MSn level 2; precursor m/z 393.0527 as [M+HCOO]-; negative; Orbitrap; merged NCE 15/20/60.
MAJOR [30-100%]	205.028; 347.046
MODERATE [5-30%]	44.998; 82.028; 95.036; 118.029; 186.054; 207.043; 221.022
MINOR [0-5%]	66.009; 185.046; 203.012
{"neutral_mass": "348.0545", "precursor_ion": "C17H15Cl2N4O3-", "fragments": "347.046 C16H13Cl2N4O-; 221.022 C9H6ClN4O-; 95.036 C3H3N4-; 82.028 C2H2N4-", "neutral_losses": "CH2O2 (formic acid from the adduct) to 347.046", "formula": "C16H14Cl2N4O", "rdbe": "11", "groups": "benzene ring, aryl chloride", "smiles": "c1(NCc2cc(Cl)ccc2OCc2ccccc2Cl)ncn[nH]1"}
